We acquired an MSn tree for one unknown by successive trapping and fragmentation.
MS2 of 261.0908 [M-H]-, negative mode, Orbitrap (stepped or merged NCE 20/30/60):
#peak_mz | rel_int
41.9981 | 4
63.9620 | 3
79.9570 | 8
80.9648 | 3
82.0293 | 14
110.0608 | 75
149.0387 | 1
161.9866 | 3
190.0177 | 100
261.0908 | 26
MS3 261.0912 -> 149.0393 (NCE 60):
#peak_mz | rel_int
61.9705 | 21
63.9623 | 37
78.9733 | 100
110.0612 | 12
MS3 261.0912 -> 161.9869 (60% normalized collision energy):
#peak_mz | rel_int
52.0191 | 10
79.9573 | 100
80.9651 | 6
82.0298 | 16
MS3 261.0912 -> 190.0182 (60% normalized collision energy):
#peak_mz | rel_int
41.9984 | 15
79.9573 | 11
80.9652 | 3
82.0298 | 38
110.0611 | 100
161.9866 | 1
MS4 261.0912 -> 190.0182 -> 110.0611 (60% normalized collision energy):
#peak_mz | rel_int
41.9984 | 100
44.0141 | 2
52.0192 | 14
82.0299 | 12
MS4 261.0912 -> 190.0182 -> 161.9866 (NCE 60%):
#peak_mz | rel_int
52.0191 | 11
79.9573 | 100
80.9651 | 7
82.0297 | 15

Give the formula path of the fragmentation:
C10H17N2O4S- -(C6H8O2)-> C4H9N2O2S-
C10H17N2O4S- -(C6H13N)-> C4H4NO4S-
C10H17N2O4S- -(C4H9N)-> C6H8NO4S- -(O3S)-> C6H8NO-
C10H17N2O4S- -(C4H9N)-> C6H8NO4S- -(C2H4)-> C4H4NO4S-
Question: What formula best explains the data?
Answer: C10H18N2O4S
Question: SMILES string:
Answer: C1CCN(S(=O)(=O)NC2CCC(C(=O)O)C2)C1
